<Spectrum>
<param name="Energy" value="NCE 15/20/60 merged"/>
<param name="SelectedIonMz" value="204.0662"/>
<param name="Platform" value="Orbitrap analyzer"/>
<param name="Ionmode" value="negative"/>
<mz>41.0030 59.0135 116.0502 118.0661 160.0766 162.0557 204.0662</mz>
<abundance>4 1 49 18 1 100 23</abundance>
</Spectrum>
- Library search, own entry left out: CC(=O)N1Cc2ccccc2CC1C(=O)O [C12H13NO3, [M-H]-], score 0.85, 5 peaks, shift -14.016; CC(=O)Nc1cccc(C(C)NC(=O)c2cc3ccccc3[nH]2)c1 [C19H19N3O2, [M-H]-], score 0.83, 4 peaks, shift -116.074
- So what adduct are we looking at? [M-H]-
- Neutral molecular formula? C11H11NO3
- In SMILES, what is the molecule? C(C)(=O)N1c2ccccc2CC1C(=O)O
